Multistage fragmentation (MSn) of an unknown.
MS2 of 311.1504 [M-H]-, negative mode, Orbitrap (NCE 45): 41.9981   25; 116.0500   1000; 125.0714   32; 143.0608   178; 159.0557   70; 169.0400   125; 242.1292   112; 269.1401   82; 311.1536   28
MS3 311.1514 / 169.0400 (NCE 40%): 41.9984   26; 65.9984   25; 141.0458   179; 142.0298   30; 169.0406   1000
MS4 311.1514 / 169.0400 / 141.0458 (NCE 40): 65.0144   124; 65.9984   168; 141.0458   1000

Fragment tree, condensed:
C17H19N4O2-, minus C7H14N2O gives C10H5N2O-, minus CO gives C9H5N2-
Formula	C17H20N4O2
Name	N-(1-acetylpiperidin-4-yl)-2-(1H-pyrazol-4-yl)benzamide
Smiles	CC(=O)N1CCC(NC(=O)c2ccccc2-c2cn[nH]c2)CC1
